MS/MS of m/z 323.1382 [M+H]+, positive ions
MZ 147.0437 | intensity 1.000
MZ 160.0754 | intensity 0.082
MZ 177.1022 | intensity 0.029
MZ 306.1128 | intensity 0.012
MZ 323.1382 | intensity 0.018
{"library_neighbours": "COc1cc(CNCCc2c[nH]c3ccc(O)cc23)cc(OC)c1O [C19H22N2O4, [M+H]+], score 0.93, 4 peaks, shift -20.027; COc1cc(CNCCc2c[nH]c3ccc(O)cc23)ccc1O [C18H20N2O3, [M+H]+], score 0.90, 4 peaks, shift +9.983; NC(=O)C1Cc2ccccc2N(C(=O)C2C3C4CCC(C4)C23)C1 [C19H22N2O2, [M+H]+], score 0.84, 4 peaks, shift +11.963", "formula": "C19H18N2O3", "fragments": "160.0754 C10H10NO+, 147.0437 C9H7O2+", "rdbe": "12", "class": "Organoheterocyclic compounds / Indoles and derivatives", "groups": "amide, phenol, benzene ring, indole", "name": "N-(p-Coumaroyl) Serotonin", "smiles": "O=C(C=Cc1ccc(O)cc1)NCCc1c[nH]c2ccc(O)cc12", "main_family": "Asteraceae", "instrument": "Orbitrap ID-X", "collision_energy": "NCE 20%"}
